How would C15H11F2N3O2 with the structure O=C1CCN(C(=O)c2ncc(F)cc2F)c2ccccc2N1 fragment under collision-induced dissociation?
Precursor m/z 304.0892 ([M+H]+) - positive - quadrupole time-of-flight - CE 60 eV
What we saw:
65.039 ... 24;
92.050 ... 70;
96.024 ... 15;
114.015 ... 100;
116.031 ... 17;
119.061 ... 15;
185.052 ... 17;
212.063 ... 22;
231.061 ... 14;
232.068 ... 95;
244.068 ... 16
CCS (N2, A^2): 160.0
